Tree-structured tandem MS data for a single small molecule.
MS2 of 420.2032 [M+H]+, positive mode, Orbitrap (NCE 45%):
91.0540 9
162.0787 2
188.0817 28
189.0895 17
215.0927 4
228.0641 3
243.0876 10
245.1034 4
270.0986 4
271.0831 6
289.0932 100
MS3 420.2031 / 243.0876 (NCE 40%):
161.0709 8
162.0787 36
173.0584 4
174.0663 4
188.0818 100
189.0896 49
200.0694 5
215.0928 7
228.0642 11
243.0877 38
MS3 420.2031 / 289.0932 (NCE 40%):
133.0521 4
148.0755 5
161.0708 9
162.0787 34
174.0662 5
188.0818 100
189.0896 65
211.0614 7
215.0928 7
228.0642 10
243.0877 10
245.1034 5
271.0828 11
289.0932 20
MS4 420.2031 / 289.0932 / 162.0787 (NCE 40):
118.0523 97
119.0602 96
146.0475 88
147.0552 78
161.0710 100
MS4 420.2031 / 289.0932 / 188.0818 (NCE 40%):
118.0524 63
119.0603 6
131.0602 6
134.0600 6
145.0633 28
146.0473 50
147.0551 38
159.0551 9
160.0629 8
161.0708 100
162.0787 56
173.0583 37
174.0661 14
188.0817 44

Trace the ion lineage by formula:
C23H26N5O3+, minus C11H15NO gives C12H11N4O2+
FORMULA	C23H25N5O3
SMILES	COc1ccc(N2CCn3c2nnc(C(=O)NC(C)CCc2ccccc2)c3=O)cc1
